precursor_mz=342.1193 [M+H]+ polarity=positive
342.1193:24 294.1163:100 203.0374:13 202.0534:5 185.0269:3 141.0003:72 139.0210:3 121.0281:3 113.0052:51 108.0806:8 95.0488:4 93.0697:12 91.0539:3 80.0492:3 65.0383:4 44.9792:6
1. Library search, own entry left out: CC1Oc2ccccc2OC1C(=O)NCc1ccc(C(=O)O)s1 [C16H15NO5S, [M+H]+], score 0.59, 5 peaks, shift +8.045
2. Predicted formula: C16H23NO3S2
3. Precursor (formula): C16H24NO3S2+
4. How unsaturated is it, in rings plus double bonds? 6
5. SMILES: CCOc1ccccc1S(=O)(=O)N1C2CCC1CC(SC)C2
6. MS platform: Orbitrap ID-X
7. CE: NCE 20/30/60 merged
